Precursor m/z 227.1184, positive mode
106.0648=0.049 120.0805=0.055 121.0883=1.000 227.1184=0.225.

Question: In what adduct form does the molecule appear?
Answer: [M+H]+
Question: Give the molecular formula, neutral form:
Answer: C14H14N2O
Question: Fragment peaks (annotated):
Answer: 121.0883 C8H11N+, 120.0805 C8H10N+, 106.0648 C7H8N+
Question: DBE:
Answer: 9
Question: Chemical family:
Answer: Organic oxygen compounds > Organooxygen compounds > Carbonyl compounds
Question: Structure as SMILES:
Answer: CC(C)(C(=O)c1cccnc1)c1cccnc1
Question: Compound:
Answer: metyrapone
Question: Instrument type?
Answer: Orbitrap ID-X
Question: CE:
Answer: 30% (normalized)
